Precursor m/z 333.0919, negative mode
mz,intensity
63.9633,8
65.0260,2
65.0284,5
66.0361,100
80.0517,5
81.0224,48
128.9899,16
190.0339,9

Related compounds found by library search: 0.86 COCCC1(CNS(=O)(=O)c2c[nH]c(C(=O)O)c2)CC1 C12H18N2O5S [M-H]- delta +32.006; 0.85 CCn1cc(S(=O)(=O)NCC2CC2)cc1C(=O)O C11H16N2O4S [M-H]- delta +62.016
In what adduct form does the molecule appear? [M-H]-
Best-fit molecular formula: C16H18N2O4S
Assign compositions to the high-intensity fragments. 190.0339 C10H8NOS-, 128.9899 C4H3NO2S-, 81.0224 C4H3NO-, 66.0361 C4H4N-, 65.0284 C4H3N-, 63.9633 O2S-
Compound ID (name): 4-[(3,3-dimethyl-2,3-dihydro-1H-inden-1-yl)sulfamoyl]-1H-pyrrole-2-carboxylic acid
Give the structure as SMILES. CC1(C)CC(NS(=O)(=O)c2c[nH]c(C(=O)O)c2)c2ccccc21
Instrument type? Bruker timsTOF Pro 2
Energy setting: 60 eV
Collision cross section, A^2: 176.4
